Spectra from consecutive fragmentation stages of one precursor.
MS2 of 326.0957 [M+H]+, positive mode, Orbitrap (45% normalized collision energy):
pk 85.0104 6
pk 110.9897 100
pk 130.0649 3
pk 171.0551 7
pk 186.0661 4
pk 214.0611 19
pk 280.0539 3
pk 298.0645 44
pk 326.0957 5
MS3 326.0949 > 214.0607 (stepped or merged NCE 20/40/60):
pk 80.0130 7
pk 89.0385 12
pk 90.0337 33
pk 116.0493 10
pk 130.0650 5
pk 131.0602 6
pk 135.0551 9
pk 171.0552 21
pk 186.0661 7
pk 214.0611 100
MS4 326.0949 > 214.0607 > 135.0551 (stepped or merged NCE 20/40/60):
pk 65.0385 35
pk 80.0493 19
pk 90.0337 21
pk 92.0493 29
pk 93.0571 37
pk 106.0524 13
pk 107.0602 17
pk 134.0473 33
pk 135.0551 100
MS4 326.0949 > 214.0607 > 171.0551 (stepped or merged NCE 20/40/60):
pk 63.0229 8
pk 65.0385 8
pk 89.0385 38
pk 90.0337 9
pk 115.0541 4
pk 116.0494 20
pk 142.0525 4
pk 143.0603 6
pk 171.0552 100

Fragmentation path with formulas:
C17H16N3O2S+ -(C6H8S)-> C11H8N3O2+ -(CHNO)-> C10H7N2O+
FORMULA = C17H15N3O2S
SMILES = CCOc1ccc(-c2cccc(NC(=O)c3cccs3)c2)nn1
